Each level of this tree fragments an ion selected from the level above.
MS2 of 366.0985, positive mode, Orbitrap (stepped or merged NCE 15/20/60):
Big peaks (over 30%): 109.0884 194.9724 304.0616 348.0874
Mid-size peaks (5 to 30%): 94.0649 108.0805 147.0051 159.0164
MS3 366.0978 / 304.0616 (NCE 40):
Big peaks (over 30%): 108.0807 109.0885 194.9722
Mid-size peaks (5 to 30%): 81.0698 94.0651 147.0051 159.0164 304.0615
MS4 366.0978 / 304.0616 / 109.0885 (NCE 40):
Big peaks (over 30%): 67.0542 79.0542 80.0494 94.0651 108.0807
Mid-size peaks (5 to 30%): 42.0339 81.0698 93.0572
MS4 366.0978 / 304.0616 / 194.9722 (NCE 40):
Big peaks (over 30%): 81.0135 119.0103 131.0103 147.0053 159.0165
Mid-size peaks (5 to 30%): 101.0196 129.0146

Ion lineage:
C15H19F3NO4S+, minus C2H6O2 gives C13H13F3NO2S+, minus C6H2F3O2S gives C7H11N+
C15H19F3NO4S+, minus C2H6O2 gives C13H13F3NO2S+, minus C7H11N gives C6H2F3O2S+
Adduct: [M+H]+
Formula: C15H18F3NO4S
Smiles: CC(CC(=O)O)C1CCCN(S(=O)(=O)c2ccc(F)c(F)c2F)C1
